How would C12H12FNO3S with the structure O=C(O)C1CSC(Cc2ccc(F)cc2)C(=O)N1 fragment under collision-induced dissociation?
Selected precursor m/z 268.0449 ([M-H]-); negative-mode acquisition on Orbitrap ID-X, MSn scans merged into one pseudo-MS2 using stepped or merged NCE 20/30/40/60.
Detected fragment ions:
190.0668,100 (C11H9FNO-); 121.0457,77 (C8H6F-); 95.0300,54 (C6H4F-); 224.0545,52 (C11H11FNOS-); 101.0395,33 (C8H5-); 72.9751,27 (C2HOS-); 41.9982,23 (CNO-); 163.0561,23 (C10H8FO-); 115.0094,17 (C4H5NOS-); 135.0613,16 (C9H8F-); 75.0238,15 (C6H3-); 268.0442,11 (C12H11FNO3S-); 60.9751,10; 148.0327,10 (C9H5FO-); 51.0238,9; 81.0218,5 (C4H3NO-)
